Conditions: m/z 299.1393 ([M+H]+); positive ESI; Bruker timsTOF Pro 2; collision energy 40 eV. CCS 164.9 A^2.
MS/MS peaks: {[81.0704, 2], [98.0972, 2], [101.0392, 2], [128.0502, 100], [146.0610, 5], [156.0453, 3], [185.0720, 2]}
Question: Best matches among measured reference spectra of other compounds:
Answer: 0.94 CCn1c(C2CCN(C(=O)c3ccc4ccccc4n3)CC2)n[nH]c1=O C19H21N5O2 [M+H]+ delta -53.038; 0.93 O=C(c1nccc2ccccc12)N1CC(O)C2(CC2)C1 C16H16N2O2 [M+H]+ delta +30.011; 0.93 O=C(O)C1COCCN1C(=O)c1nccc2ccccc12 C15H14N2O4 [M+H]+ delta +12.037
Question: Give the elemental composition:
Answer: C17H18N2O3
Question: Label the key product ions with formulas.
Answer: 156.0453 C10H6NO+; 128.0502 C9H6N+
Question: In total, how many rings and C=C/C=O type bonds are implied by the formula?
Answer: 10
Question: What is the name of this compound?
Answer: 6-methyl-1-(quinoline-2-carbonyl)piperidine-3-carboxylic acid
Question: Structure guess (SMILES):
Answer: CC1CCC(C(=O)O)CN1C(=O)c1ccc2ccccc2n1
